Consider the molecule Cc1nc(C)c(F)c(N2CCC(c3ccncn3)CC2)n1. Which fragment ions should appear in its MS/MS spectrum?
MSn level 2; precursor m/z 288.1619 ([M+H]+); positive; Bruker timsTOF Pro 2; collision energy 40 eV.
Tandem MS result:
118.054 0.18, 119.061 0.14, 120.082 0.07, 132.069 0.19, 142.078 0.10, 147.093 1.00, 154.078 0.08, 288.162 0.33
Ion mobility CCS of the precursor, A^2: 168.6
